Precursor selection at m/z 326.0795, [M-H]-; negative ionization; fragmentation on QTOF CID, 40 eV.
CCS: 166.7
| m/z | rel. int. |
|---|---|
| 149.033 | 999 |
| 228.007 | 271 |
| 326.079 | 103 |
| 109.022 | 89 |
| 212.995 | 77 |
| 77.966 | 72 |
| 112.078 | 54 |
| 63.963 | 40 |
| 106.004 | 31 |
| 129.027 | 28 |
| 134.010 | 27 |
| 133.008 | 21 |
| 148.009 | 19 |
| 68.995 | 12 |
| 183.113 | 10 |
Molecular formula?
C11H16F3N3O3S
Molecular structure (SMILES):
CCC1OCCC1NS(=O)(=O)c1cn(C)nc1C(F)(F)F
Name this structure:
rac-N-[(2R,3S)-2-ethyloxolan-3-yl]-1-methyl-3-(trifluoromethyl)-1H-pyrazole-4-sulfonamide
